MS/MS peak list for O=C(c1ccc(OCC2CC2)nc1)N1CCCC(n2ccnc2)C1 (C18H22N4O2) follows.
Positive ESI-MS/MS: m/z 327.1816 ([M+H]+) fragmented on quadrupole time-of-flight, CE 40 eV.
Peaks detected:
84.0810 ; intensité 0.10 / 94.0291 ; intensité 0.04 / 122.0244 ; intensité 1.00 /
176.0713 ; intensité 0.33 / 205.0981 ; intensité 0.06
CCS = 189.1
